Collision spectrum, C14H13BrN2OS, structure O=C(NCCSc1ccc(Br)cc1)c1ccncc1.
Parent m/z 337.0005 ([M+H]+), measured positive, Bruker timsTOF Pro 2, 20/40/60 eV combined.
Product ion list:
337.002 / 74 = C14H14BrN2OS+; 149.071 / 7 = C8H9N2O+; 123.056 / 12 = C6H7N2O+; 121.077 / 10 = C7H9N2+; 107.073 / 11; 106.066 / 21; 93.058 / 100; 79.042 / 31 = C5H5N+
